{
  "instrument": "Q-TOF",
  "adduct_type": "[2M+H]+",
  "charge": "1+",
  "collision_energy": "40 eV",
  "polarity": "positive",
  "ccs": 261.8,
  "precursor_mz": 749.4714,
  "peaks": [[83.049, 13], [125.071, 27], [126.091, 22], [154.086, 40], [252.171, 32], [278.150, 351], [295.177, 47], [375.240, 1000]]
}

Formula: C20H30N4O3
Fragments: 375.240 C20H31N4O3+, 295.177 C14H23N4O3+, 278.150 C14H20N3O3+, 252.171 C13H22N3O2+
Smiles: O=C(NC1C2CCCC21)N1CCC(Cc2nc(C3CCOCC3)no2)CC1
